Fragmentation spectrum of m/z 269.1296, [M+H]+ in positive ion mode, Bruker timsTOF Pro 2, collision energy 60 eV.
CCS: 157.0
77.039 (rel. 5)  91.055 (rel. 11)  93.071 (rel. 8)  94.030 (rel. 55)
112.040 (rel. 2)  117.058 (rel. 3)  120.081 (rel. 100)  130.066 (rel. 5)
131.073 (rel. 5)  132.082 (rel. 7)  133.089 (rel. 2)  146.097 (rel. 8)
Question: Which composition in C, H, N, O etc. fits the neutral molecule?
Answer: C16H16N2O2
Question: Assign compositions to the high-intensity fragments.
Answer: 120.081 C8H10N+; 94.030 C5H4NO+; 91.055 C7H7+
Question: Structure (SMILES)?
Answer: c1(C(=O)N2CCCc3ccc(C)cc32)ncccc1O
